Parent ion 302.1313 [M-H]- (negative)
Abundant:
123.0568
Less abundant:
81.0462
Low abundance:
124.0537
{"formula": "C16H18FN3O2", "fragments": "123.0568 C6H7N2O-; 81.0462 C4H5N2-", "name": "3-(4,5-dimethyl-6-oxo-1,6-dihydropyrimidin-1-yl)-N-(3-fluoro-4-methylphenyl)propanamide", "smiles": "Cc1ccc(NC(=O)CCn2cnc(C)c(C)c2=O)cc1F", "instrument": "Bruker timsTOF Pro 2", "collision_energy": "60 eV", "ccs": "176.9"}
